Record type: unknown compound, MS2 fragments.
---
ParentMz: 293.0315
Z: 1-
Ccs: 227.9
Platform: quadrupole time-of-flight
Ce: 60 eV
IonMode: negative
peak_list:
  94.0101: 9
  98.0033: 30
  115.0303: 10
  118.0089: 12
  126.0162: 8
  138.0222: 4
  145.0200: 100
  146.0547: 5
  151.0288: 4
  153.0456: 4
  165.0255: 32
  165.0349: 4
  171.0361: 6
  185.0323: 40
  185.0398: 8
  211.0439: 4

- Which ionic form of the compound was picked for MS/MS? [M-H]-
- Assign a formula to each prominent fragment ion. 185.0323 C8H4F3N2-, 165.0255 C8H3F2N2-, 115.0303 C7H3N2-
- What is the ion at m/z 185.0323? C8H4F3N2-
- Which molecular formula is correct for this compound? C11H10ClF3N2O2
- Compute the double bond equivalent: 6
- Give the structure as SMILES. O=C(O)C1CCCN1c1ncc(C(F)(F)F)cc1Cl
